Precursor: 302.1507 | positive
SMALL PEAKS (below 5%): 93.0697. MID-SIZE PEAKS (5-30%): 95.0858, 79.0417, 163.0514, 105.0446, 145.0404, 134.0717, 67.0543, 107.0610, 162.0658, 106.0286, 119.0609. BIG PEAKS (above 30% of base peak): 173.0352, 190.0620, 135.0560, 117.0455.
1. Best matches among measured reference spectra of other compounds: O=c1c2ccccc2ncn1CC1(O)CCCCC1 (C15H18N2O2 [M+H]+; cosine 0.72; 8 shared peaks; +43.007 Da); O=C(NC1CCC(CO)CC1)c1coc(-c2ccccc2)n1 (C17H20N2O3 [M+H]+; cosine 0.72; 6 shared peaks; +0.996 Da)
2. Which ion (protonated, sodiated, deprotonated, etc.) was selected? [M+H]+
3. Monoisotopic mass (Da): 301.1426
4. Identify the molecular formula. C16H19N3O3
5. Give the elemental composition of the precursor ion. C16H20N3O3+
6. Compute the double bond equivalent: 9
7. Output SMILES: O=C(NC1CCC(CO)CC1)c1coc(-c2cccnc2)n1
8. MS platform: Bruker timsTOF Pro 2
9. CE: 40 eV
10. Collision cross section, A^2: 189.7
